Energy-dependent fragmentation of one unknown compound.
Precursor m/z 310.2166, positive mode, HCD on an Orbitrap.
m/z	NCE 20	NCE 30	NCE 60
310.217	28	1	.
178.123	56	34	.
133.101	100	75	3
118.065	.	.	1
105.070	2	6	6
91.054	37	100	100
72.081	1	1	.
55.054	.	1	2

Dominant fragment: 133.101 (C10H13+) at low energy, 91.054 (C7H7+) at high energy.
1. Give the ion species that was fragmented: [M+H]+
2. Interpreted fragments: 178.123 C11H16NO+; 133.101 C10H13+; 91.054 C7H7+
3. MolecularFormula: C21H27NO
4. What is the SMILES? N(C(=O)C(c1ccccc1)C(C)C)C(c1ccccc1)C(C)C
5. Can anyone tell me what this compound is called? 3-methyl-N-(2-methyl-1-phenylpropyl)-2-phenylbutanamide
